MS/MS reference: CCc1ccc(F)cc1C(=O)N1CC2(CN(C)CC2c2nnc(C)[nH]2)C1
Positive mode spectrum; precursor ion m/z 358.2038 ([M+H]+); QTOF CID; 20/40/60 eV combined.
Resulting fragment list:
质荷比,相对强度,归属
77.039,0.04,
96.081,0.03,C6H10N+
103.055,0.13,C8H7+
108.081,0.04,
109.045,0.11,C7H6F+
123.061,0.06,C8H8F+
133.045,0.12,C9H6F+
134.072,0.03,C7H8N3+
136.088,0.07,
148.087,0.10,C8H10N3+
151.056,0.49,C9H8FO+
177.114,0.04,C9H13N4+
179.130,0.10,C9H15N4+
191.129,0.04,C10H15N4+
315.162,0.04,C17H20FN4O+
358.206,1.00,C19H25FN5O+
